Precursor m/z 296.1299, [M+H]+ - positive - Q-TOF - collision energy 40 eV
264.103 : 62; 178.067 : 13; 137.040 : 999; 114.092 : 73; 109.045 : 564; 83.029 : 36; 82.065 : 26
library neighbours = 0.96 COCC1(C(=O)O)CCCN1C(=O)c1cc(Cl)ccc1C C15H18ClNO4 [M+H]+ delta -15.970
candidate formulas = C9H22N5O2PS (-1.9 ppm), C15H18FNO4 (+2.2 ppm), C12H23Cl2N3O (+2.7 ppm), C8H15F2N7O3 (+7.4 ppm), C10H21N3O5S (+8.2 ppm); 26 CHNOPSFCl formulas within 10 ppm
formula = C15H18FNO4
precursor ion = C15H19FNO4+
fragments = 264.103 C14H15FNO3+, 137.040 C8H6FO+, 114.092 C6H12NO+, 109.045 C7H6F+
neutral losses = CH4O (methanol) to 264.103
diagnostic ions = 109.045 = fluorobenzyl
groups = carboxylic acid; amide; methoxy; benzene ring; pyrrolidine; aryl fluoride
smiles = COCC1(C(=O)O)CCCN1C(=O)c1cccc(F)c1C
